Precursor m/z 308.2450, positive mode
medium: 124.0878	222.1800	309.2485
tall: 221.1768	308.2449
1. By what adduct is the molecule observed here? [M+H]+
2. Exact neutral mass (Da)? 307.2372
3. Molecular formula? C16H29N5O
4. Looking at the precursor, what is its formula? C16H30N5O+
5. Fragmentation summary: 221.1768 C12H21N4+; 124.0878 C6H10N3+
6. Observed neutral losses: C4H9NO (morpholine) to 221.1768
7. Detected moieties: tertiary amine; piperidine; morpholine
8. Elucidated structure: CCn1nc(C)c(CN2CCCCC2CN2CCOCC2)n1
9. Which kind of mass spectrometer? Bruker timsTOF Pro 2
10. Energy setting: 20 eV
11. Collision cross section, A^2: 171.1
